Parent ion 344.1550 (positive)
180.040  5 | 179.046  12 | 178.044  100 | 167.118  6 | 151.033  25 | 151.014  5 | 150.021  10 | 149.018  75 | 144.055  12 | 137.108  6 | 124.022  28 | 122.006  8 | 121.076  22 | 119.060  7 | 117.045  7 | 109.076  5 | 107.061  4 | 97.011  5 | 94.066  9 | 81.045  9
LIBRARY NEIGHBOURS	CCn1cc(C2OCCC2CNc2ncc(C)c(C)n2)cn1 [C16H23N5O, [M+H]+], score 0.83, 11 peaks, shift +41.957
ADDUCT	[M+H]+
CANDIDATE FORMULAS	C12H25NO10 (-0.4 ppm), C17H21N5OS (+3.0 ppm), C15H31Cl2NOS (-7.6 ppm); 49 CHNOPSFCl formulas within 10 ppm
FORMULA	C17H21N5OS
GROUPS	thiophene, pyrazole, pyrimidine
SMILES	c12cc(C)sc1ncnc2NCC1CCOC1c1ccnn1CC
INSTRUMENT	Bruker timsTOF Pro 2
COLLISION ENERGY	60 eV
CCS	178.6
